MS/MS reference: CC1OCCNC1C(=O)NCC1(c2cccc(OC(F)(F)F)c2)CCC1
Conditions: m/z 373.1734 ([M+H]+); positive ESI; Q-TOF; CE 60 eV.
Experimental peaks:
# strong (> 30 %)
100.0762, 175.0373
# medium (5–30 %)
82.0651, 72.0807, 109.0451, 80.0495
# weak (≤ 5 %)
70.0652
CCS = 177.7
